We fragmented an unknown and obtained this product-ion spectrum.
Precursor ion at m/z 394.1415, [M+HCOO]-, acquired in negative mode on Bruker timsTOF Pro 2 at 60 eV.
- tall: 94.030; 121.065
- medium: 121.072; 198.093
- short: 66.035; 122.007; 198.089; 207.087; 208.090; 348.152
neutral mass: 349.1426
precursor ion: C21H20N3O5-
fragments: 198.093 C13H12NO-, 121.065 C8H9O-, 94.030 C5H4NO-
formula: C20H19N3O3
rdbe: 13
groups: amide; benzene ring; pyridine
smiles: Cc1ccc(Oc2cc(CNC(=O)c3cc[nH]c(=O)c3)ccn2)cc1C
